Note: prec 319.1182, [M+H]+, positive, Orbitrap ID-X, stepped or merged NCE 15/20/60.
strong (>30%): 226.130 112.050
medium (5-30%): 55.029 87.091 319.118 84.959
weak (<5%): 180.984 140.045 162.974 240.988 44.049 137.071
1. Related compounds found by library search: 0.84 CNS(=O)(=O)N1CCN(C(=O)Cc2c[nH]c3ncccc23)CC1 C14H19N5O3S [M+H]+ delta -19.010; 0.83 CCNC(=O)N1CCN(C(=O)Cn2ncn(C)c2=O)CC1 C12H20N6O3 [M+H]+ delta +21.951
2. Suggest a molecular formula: C10H18N6O4S
3. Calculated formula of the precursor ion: C10H19N6O4S+
4. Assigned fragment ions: 226.130 C9H16N5O2+, 140.045 C5H6N3O2+, 112.050 C4H6N3O+, 87.091 C4H11N2+
5. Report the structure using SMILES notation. CNS(=O)(=O)N1CCN(C(=O)Cn2ncn(C)c2=O)CC1
